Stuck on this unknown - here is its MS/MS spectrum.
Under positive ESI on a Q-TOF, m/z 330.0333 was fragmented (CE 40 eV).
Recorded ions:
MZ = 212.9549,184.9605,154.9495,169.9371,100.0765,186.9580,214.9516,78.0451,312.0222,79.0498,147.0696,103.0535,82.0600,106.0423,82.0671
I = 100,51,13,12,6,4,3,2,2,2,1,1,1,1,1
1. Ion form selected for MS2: [M+H]+
2. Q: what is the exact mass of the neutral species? 329.0263
3. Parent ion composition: C13H17BrNO4+
4. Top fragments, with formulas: 212.9549 C8H6BrO2+; 184.9605 C7H6BrO+; 169.9371 C6H3BrO+; 154.9495 C6H4Br+; 100.0765 C5H10NO+
5. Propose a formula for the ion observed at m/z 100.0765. C5H10NO+
6. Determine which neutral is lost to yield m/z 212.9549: C5H11NO2
7. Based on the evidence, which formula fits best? C13H16BrNO4
8. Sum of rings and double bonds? 6
9. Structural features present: amide; alcohol; methoxy; benzene ring; pyrrolidine; aryl bromide
10. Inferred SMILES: COc1cc(Br)cc(C(=O)N2CC(O)CC2CO)c1
